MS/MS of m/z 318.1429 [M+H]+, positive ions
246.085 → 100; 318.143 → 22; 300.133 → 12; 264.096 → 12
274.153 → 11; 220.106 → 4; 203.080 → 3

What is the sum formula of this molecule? C14H18F3N3O2. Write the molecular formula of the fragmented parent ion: C14H19F3N3O2+. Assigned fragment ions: 300.133 C14H17F3N3O+, 264.096 C10H13F3N3O2+, 246.085 C10H11F3N3O+. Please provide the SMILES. C1CN(C(=O)OCC2CC2)CCC1c1ncc(C(F)(F)F)[nH]1. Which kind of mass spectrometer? Bruker timsTOF Pro 2. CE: 20 eV. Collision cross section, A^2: 169.0.
